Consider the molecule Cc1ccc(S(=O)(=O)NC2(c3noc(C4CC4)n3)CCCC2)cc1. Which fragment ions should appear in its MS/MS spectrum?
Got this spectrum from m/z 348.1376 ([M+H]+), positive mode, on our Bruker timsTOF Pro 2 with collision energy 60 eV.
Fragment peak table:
# m/e;int;label
69.035;0.04;
82.066;0.03;C5H8N+
91.055;1.00;C7H7+
92.050;0.06;
94.067;0.02;
109.077;0.20;C6H9N2+
177.104;0.06;C10H13N2O+
Collision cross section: 263.9
